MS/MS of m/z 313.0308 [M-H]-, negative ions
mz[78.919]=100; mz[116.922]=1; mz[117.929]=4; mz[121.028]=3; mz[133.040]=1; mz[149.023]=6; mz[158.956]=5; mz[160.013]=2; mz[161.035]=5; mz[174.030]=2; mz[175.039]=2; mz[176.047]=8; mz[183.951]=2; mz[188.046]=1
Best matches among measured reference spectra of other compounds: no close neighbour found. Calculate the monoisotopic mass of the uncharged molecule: 314.0378. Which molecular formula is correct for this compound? C11H15BrN4O2. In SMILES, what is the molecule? [nH]1nc(C)c(Br)c1C(=O)N1CCCNC(=O)C1C. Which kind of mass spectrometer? Bruker timsTOF Pro 2. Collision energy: 60 eV. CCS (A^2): 161.3.
